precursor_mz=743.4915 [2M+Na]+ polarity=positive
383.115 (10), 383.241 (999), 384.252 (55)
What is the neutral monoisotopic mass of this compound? 360.2525
From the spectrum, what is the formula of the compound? C20H32N4O2
Instrument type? Bruker timsTOF Pro 2
Energy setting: stepped 20/40/60 eV
CCS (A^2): 275.0
